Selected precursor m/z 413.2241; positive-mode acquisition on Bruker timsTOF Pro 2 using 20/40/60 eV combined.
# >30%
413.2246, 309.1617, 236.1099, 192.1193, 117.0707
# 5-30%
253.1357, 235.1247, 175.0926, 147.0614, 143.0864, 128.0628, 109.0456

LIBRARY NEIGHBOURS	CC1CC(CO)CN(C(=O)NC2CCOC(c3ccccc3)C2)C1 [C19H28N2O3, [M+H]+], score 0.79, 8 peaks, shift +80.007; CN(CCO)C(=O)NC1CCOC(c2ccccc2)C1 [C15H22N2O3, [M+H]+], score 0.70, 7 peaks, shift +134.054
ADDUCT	[M+H]+
FORMULA	C24H29FN2O3
FRAGMENTS	309.1617 C16H22FN2O3+; 253.1357 C13H18FN2O2+; 236.1099 C13H15FNO2+; 235.1247 C13H16FN2O+; 192.1193 C12H15FN+; 175.0926 C12H12F+; 147.0614 C10H8F+; 109.0456 C7H6F+
SMILES	O=C(NC1CCOC(c2ccccc2)C1)N1CCC(O)(Cc2ccc(F)cc2)CC1
